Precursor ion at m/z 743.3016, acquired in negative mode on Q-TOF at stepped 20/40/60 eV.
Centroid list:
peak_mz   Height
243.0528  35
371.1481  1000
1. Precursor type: [2M-H]-
2. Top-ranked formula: C17H20N6O4
3. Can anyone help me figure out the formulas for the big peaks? 243.0528 C11H7N4O3-
4. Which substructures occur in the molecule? amide, methoxy, pyridine, piperazine, pyrimidine
5. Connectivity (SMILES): COc1ccc(NC(=O)c2cc(O)ncn2)c(N2CCN(C(C)=O)CC2)n1
